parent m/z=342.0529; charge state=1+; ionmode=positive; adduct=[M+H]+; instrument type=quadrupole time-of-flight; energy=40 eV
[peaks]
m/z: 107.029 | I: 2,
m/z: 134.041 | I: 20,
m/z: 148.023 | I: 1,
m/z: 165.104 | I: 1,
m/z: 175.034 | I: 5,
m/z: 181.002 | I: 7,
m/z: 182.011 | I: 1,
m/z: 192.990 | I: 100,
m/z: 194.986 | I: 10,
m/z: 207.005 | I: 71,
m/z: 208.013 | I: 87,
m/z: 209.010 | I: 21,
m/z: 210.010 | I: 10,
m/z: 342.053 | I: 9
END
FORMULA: C17H12FN3S2
SMILES: N#Cc1ccc(F)c(CSc2ncnc3sc4c(c23)CCC4)c1
